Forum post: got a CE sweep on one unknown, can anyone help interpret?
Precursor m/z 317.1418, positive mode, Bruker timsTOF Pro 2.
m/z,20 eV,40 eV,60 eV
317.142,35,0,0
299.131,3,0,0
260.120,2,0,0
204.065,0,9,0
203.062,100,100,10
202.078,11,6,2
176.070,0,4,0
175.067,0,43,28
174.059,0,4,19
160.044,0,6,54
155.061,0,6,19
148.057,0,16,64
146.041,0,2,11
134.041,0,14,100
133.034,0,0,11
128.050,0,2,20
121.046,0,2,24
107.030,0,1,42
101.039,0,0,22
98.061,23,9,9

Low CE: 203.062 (C11H8FN2O+) most intense. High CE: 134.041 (C8H5FN+) most intense.
Question: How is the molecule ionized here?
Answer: [M+H]+
Question: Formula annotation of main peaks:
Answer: 203.062 C11H8FN2O+, 202.078 C11H9FN3+, 175.067 C10H8FN2+, 174.059 C10H7FN2+, 160.044 C9H5FN2+, 148.057 C9H7FN+, 146.041 C9H5FN+, 134.041 C8H5FN+
Question: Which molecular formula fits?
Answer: C16H17FN4O2
Question: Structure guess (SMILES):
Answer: Cn1cc(-c2ccc(F)c(C(=O)NC3(C)CCNC3=O)c2)cn1
